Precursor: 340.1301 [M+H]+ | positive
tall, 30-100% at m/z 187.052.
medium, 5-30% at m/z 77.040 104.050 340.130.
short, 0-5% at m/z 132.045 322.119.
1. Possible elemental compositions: C18H17N3O4 (+2.7 ppm), C12H26N3O2PS2 (+7.1 ppm), C11H22FN5O2S2 (+8.6 ppm); 61 CHNOPSFCl formulas within 10 ppm
2. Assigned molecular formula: C18H17N3O4
3. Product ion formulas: 187.052 C10H7N2O2+, 104.050 C7H6N+, 77.040 C6H5+
4. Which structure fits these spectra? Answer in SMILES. c1cc(NC(=O)c2nn(-c3ccccc3)cc2O)cc(OC)c1OC
5. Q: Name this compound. N-(3,4-dimethoxyphenyl)-4-hydroxy-1-phenyl-1H-pyrazole-3-carboxamide
6. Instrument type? Bruker timsTOF Pro 2
7. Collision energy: stepped 20/40/60 eV
8. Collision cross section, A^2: 186.2
